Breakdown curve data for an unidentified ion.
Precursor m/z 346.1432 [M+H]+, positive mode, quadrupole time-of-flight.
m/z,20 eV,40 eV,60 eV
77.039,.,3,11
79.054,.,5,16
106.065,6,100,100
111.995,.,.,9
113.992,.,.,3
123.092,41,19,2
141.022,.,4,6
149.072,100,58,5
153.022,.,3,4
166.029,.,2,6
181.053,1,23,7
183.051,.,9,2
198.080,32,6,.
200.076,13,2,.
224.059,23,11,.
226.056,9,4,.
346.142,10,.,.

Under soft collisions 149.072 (C8H9N2O+) leads; under hard collisions 106.065 (C7H8N+) leads.
{"fragments": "224.059 C10H11ClN3O+; 198.080 C9H13ClN3+; 181.053 C9H10ClN2+; 149.072 C8H9N2O+; 123.092 C7H11N2+; 106.065 C7H8N+; 77.039 C6H5+", "formula": "C17H20ClN5O", "name": "3-[1-(3-chloropyridin-2-yl)pyrrolidin-3-yl]-1-[(3-methylpyridin-2-yl)methyl]urea", "smiles": "Cc1cccnc1CNC(=O)NC1CCN(c2ncccc2Cl)C1"}
